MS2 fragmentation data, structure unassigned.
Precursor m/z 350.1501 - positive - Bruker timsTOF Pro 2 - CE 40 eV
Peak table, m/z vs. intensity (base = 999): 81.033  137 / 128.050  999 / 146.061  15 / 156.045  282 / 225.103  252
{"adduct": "[M+H]+", "formula": "C20H19N3O3", "smiles": "O=C(NCc1ccco1)C1CCCN1C(=O)c1ccc2ccccc2n1", "name": "N-[(furan-2-yl)methyl]-1-(quinoline-2-carbonyl)pyrrolidine-2-carboxamide"}
